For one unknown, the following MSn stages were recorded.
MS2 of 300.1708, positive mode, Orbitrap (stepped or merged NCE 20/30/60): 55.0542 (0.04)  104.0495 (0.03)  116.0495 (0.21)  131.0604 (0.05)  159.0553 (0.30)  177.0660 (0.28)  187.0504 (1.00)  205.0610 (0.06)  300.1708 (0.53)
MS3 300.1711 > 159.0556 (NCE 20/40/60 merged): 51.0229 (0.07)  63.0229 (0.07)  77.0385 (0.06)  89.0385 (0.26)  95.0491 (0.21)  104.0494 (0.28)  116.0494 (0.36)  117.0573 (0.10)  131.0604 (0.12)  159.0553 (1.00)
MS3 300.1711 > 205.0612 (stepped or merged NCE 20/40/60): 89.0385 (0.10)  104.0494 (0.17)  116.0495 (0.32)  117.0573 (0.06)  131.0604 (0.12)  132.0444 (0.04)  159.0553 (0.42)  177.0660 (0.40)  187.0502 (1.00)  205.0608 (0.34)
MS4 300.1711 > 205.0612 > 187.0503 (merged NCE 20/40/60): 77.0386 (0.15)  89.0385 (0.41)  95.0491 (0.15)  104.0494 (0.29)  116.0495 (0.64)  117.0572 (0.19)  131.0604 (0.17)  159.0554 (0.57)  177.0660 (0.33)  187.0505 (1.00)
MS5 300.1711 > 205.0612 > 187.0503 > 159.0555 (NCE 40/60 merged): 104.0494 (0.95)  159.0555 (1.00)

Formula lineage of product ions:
C17H22N3O2+ -(C8H15NO)-> C9H7N2O+
- Selected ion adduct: [M+H]+
- From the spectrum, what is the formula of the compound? C17H21N3O2
- Best-matching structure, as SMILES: CC1CCCN(C(=O)c2cccc(-n3cc[nH]c3=O)c2)CC1
